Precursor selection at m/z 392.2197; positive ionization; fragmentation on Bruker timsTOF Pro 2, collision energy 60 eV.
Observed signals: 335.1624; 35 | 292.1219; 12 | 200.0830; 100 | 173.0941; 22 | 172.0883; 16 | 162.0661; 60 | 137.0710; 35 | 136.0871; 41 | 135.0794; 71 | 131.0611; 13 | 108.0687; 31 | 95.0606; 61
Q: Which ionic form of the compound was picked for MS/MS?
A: [M+H]+
Q: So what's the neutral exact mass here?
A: 391.2121
Q: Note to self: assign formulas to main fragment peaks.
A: 335.1624 C18H19N6O+, 200.0830 C11H10N3O+, 162.0661 C8H8N3O+, 136.0871 C7H10N3+, 95.0606 C5H7N2+
Q: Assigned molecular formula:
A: C21H25N7O
Q: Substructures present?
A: amide, tertiary amine, aniline nitrogen, pyridine, piperazine, pyrazole
Q: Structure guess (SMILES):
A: Cc1cc(C)n(-c2ccc(C(=O)Nc3ccc(N4CCN(C)CC4)nc3)cn2)n1
